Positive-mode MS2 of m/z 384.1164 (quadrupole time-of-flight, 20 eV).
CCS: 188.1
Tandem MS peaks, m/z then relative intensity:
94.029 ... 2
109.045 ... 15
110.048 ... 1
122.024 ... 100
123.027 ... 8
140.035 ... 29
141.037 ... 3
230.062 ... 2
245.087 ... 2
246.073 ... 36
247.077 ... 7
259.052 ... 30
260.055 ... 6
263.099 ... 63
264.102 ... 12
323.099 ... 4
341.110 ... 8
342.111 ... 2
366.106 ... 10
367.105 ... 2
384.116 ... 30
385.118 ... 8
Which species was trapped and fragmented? [M+H]+. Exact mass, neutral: 383.1081. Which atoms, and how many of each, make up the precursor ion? C20H16F2N3O3+. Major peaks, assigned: 366.106 C20H14F2N3O2+; 341.110 C19H15F2N2O2+; 323.099 C19H13F2N2O+; 259.052 C13H8FN2O3+. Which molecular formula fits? C20H15F2N3O3. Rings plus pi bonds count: 14. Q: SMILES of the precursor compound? NC(=O)c1ccc(NC(=O)c2cccnc2OCc2ccccc2F)cc1F.
